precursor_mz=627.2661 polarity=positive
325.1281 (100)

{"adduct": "[2M+Na]+", "formula": "C15H18N4O3", "instrument": "Bruker timsTOF Pro 2", "collision_energy": "stepped 20/40/60 eV", "ccs": "238.0"}
